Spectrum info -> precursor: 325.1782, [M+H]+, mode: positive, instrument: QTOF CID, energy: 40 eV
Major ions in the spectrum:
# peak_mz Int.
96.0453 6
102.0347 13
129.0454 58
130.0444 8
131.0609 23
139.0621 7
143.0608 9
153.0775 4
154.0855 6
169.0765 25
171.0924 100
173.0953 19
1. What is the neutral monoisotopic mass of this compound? 324.1699
2. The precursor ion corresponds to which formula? C17H21N6O+
3. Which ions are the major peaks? 171.0924 C11H11N2+, 169.0765 C11H9N2+, 154.0855 C6H10N4O+, 143.0608 C9H7N2+, 139.0621 C5H7N4O+, 131.0609 C8H7N2+, 129.0454 C8H5N2+, 102.0347 C7H4N+
4. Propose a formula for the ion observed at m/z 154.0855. C6H10N4O+
5. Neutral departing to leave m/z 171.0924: C6H10N4O
6. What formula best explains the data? C17H20N6O
7. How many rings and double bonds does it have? 11
8. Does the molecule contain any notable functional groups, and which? tertiary amine, aniline nitrogen, nitrile, benzene ring, pyrrolidine, pyrimidine
9. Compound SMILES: CN(Cc1cc(=O)[nH]c(N)n1)C1CCN(c2ccc(C#N)cc2)C1
